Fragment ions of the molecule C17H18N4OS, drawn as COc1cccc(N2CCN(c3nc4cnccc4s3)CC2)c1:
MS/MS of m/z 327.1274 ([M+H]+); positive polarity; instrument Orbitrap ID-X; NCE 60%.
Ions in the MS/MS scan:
120.0444 (227) <C7H6NO+>, 137.0168 (320) <C6H5N2S+>, 148.0756 (999) <C9H10NO+>, 150.0246 (60), 150.0914 (82) <C9H12NO+>, 151.0325 (351), 161.0836 (50) <C10H11NO+>, 164.0277 (671) <C7H6N3S+>, 177.0356 (67) <C8H7N3S+>, 178.0435 (780) <C8H8N3S+>, 265.1088 (56), 327.1277 (187) <C17H19N4OS+>
